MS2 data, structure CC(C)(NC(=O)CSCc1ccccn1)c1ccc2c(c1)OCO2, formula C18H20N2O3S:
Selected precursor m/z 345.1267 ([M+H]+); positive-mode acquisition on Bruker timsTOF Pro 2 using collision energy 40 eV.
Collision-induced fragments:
105.071 20
124.022 14
133.066 22
135.045 9
138.038 6
163.076 100
166.033 4
Collision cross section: 174.5
